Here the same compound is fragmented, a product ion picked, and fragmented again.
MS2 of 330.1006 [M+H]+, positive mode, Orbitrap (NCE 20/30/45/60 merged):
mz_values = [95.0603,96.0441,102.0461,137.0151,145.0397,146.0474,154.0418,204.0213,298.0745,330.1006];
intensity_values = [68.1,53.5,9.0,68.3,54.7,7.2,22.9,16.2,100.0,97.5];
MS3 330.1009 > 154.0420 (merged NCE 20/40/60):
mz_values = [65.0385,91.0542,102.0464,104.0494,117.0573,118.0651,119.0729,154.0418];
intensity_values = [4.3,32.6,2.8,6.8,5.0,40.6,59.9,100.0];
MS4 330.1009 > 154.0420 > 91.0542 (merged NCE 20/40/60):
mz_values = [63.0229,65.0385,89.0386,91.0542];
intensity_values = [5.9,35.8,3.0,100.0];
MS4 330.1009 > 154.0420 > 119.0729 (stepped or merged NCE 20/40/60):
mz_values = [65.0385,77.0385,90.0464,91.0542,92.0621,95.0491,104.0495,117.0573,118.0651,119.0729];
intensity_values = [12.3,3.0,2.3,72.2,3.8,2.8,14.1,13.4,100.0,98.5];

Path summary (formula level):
C17H17ClN3O2+ -(C9H8N2O2)-> C8H9ClN+ -(CH2ClN)-> C7H7+
C17H17ClN3O2+ -(C9H8N2O2)-> C8H9ClN+ -(Cl)-> C8H9N+
Formula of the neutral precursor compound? C17H16ClN3O2
Write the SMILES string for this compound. COC(CNc1cc(=O)n2ccccc2n1)c1ccccc1Cl
